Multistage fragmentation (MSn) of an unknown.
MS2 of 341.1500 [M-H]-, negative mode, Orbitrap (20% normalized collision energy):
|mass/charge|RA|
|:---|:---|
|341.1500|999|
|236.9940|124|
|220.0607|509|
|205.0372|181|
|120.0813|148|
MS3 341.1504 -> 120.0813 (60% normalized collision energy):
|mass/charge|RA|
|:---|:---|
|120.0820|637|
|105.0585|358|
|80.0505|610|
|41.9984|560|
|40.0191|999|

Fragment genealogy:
C19H21N2O4- -(C11H11NO4)-> C8H10N-
1. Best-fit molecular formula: C19H22N2O4
2. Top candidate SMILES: COc1ccc(C(=O)NCC(=O)Nc2cc(C)cc(C)c2)cc1OC
